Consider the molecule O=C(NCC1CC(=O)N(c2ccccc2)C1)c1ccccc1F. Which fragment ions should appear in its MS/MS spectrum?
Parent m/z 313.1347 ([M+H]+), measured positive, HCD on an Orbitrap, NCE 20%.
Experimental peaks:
# dominant
123.024 [C7H4FO+] 313.135 [C18H18FN2O2+]
# intermediate
192.102 295.124 [C18H16FN2O+]
# minor
174.091 [C11H12NO+]
